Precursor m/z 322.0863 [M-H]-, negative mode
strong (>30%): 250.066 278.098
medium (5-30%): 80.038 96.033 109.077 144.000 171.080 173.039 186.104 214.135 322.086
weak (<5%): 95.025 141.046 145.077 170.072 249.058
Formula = C14H17N3O4S
Precursor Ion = C14H16N3O4S-
Fragments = 278.098 C13H16N3O2S-, 250.066 C11H12N3O2S-, 173.039 C6H9N2O2S-
Groups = carboxylic acid, aniline nitrogen, sulfonamide, benzene ring, imidazole
Smiles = CCn1cc(S(=O)(=O)N(C)c2ccccc2C(=O)O)nc1C
Instrument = Bruker timsTOF Pro 2
Collision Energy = 20/40/60 eV combined
Ccs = 169.9
